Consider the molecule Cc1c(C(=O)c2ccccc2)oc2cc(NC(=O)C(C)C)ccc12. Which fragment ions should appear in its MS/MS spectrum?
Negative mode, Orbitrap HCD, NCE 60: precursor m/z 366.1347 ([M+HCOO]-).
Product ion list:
44.998:999 61.988:267 250.086:482 320.128:320
